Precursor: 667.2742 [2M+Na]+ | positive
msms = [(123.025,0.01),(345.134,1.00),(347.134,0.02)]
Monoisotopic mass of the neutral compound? 322.1430
What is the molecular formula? C18H18N4O2
Best-matching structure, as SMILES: CCOCc1cccc(NC(=O)c2ncn(-c3ccccc3)n2)c1
Which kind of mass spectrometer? Bruker timsTOF Pro 2
Which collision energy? 60 eV
Collision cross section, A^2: 263.6
